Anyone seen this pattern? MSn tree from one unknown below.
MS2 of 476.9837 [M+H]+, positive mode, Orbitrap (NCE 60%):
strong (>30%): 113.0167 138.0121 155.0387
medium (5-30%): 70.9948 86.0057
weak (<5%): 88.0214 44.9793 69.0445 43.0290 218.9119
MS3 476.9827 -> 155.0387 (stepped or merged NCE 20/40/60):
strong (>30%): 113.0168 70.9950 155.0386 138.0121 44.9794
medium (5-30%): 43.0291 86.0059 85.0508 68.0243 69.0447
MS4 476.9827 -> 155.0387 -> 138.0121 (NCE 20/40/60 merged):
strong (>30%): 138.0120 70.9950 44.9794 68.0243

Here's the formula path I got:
C14H18BrN6O2S3+ -(C9H11BrN2O2S2)-> C5H7N4S+ -(H3N)-> C5H4N3S+
FORMULA	C14H17BrN6O2S3
CLASS	Benzenoids > Benzene and substituted derivatives > Benzenesulfonamides
NAME	Ebrotidine
SMILES	c1(CSCCN=CNS(=O)(=O)c2ccc(Br)cc2)csc(N=C(N)N)n1
